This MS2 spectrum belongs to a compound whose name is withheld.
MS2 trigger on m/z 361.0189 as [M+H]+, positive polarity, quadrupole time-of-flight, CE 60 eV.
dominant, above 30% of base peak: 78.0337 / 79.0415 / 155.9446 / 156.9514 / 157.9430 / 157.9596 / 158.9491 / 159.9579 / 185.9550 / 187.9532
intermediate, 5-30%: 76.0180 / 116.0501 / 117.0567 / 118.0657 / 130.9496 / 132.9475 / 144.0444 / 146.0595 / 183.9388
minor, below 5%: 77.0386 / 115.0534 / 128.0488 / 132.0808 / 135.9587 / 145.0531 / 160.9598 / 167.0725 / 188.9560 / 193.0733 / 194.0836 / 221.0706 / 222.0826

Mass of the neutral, [M+H]+ basis: 361.0189 - 1.0073 = 360.0116 Da
Allowing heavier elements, C16H13BrN2O3 fits at +1.9 ppm (RDBE 11).
My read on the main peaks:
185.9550 C6H5BrNO+, loss of C10H9NO2
157.9596 C5H5BrN+, loss of C11H9NO3
155.9446 C5H3BrN+, loss of C11H11NO3
79.0415 C5H5N+, loss of C11H9BrNO3
78.0337 C5H4N+, loss of C11H10BrNO3
The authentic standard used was methyl 1-(5-bromopyridine-3-carbonyl)-2,3-dihydro-1H-indole-5-carboxylate, C16H13BrN2O3, SMILES c12cc(C(=O)OC)ccc1N(C(=O)c1cncc(Br)c1)CC2.
